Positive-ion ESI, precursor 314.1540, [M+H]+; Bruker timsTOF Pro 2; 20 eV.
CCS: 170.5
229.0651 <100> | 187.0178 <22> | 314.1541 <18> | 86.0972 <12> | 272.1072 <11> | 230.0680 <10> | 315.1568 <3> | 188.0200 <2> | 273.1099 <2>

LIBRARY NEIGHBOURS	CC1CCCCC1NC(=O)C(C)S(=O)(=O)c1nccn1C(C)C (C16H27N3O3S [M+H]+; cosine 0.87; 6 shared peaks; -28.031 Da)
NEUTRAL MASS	313.1460
FORMULA	C14H23N3O3S
FRAGMENTS	272.1072 C11H18N3O3S+; 229.0651 C9H13N2O3S+; 86.0972 C5H12N+
NEUTRAL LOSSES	C3H6 (propene) to 272.1072; C5H11N (piperidine) to 229.0651
SMILES	C1CCCCN1C(=O)C(C)S(=O)(=O)c1nccn1C(C)C
NAME	1-(piperidin-1-yl)-2-{[1-(propan-2-yl)-1H-imidazol-2-yl]sulfonyl}propan-1-one
